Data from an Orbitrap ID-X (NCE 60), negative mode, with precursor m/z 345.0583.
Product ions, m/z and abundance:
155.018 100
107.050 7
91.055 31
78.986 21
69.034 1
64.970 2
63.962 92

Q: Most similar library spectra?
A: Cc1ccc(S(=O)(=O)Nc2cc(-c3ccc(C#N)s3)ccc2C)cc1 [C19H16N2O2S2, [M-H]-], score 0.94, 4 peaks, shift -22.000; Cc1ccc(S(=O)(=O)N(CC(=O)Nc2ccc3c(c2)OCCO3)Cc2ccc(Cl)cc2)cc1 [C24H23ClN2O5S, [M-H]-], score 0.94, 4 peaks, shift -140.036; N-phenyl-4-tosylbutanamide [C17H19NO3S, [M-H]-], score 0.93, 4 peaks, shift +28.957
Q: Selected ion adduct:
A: [M-H]-
Q: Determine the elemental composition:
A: C13H18N2O5S2
Q: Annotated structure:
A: Cc1ccc(S(=O)(=O)NNC(=O)CC2CCS(=O)(=O)C2)cc1
